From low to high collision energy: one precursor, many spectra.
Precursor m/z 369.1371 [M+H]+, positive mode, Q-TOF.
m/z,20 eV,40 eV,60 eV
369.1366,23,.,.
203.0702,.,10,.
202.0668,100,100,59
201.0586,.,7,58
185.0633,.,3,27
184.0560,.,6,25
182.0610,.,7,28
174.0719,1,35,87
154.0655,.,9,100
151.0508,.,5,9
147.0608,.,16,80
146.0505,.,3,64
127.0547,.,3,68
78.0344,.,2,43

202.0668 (C12H9FNO+) rules the low-energy spectrum, and 154.0655 (C11H8N+) rules the high-energy one.
Fragments: 202.0668 C12H9FNO+; 184.0560 C12H7FN+; 174.0719 C11H9FN+; 154.0655 C11H8N+; 78.0344 C5H4N+
Formula: C19H17FN4O3
Smiles: Cc1n[nH]c(=O)c(C(=O)NCc2cccnc2Oc2cccc(F)c2)c1C
